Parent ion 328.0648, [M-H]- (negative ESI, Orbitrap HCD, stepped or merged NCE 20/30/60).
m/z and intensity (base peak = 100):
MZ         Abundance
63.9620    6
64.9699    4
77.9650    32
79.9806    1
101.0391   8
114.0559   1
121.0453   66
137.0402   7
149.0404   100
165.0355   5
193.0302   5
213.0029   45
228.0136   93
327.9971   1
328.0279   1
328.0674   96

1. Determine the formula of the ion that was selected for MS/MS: C14H15FNO5S-
2. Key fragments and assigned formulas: 228.0136 C9H7FNO3S-, 149.0404 C9H6FO-, 121.0453 C8H6F-
3. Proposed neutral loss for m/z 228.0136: C5H8O2
4. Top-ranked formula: C14H16FNO5S
5. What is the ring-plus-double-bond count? 7
6. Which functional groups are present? carboxylic acid, sulfonamide, benzene ring, furan, aryl fluoride
7. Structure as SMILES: Cc1c(S(=O)(=O)NC(C(=O)O)C(C)C)oc2ccc(F)cc12
